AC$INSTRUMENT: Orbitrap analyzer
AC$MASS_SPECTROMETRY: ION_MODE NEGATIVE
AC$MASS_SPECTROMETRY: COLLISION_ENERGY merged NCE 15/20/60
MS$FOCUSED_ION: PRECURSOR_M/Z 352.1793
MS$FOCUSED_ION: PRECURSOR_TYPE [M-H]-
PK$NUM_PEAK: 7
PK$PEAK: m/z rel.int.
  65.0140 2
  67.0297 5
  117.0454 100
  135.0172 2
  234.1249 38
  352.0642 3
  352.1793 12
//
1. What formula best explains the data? C19H23N5O2
2. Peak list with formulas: 234.1249 C12H16N3O2-; 117.0454 C7H5N2-; 67.0297 C3H3N2-
3. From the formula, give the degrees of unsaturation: 11
4. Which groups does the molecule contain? amide, alcohol, pyridine, pyrazole
5. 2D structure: O=C(CCn1ccc2cccnc21)NC1CC(Cn2cccn2)CC1O
